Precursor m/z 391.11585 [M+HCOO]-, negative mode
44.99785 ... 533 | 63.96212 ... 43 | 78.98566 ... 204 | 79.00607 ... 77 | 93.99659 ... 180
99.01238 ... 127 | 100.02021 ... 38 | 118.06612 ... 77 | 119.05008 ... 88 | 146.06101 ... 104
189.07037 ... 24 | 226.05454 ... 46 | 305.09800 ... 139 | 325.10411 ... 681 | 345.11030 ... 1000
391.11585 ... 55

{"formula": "C12H21F3N2O4S", "neutral_losses": "CH2O2 (formic acid from the adduct) to 345.11030", "smiles": "COC1(CNC(=O)CCC(F)(F)F)CCN(S(C)(=O)=O)CC1", "instrument": "Orbitrap ID-X", "collision_energy": "merged NCE 15/20/60"}
